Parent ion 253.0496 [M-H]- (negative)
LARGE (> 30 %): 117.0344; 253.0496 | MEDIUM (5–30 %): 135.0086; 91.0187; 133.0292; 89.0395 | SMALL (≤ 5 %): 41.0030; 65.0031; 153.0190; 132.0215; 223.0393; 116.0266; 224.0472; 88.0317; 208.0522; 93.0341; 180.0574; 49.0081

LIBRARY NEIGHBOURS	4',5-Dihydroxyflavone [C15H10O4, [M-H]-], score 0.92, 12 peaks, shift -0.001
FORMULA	C15H10O4
FRAGMENTS	133.0292 C8H5O2-, 117.0344 C8H5O-, 91.0187 C6H3O-
SMILES	O=c1cc(-c2ccc(O)cc2)oc2cc(O)ccc12
NAME	7,4'-Dihydroxyflavone
INSTRUMENT	Orbitrap ID-X, MSn scans merged into one pseudo-MS2
COLLISION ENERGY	merged NCE 20/40/45/60
